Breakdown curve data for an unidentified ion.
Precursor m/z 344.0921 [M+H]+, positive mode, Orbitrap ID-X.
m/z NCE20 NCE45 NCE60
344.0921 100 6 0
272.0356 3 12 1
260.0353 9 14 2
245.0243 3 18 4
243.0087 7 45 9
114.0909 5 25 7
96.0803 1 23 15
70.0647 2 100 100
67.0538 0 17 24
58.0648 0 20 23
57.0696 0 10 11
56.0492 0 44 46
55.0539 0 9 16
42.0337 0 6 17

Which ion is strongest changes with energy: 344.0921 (C15H20Cl2N3O2+) at the low end, 70.0647 (C4H8N+) at the high end.
Fragments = 260.0353 C10H12Cl2N3O+; 245.0243 C10H11Cl2N2O+; 243.0087 C10H9Cl2N2O+; 114.0909 C6H12NO+; 96.0803 C6H10N+; 70.0647 C4H8N+; 67.0538 C5H7+; 58.0648 C3H8N+
Formula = C15H19Cl2N3O2
Smiles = O=C(Nc1ccc(Cl)c(Cl)c1)NC1CN(C2CCOCC2)C1
